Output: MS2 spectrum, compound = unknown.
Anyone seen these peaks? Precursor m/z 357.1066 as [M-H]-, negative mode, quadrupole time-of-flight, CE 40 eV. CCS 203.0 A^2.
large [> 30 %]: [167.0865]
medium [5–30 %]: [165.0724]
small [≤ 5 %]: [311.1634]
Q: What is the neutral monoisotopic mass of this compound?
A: 358.1140
Q: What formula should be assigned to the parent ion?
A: C22H17N2OS-
Q: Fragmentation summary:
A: 167.0865 C13H11-, 165.0724 C13H9-
Q: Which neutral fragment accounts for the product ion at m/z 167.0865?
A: C9H6N2OS
Q: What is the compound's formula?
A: C22H18N2OS
Q: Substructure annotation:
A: amide, benzene ring, thiazole
Q: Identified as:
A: N-[(1,3-benzothiazol-2-yl)methyl]-2,2-diphenylacetamide
Q: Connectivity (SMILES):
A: O=C(NCc1nc2ccccc2s1)C(c1ccccc1)c1ccccc1
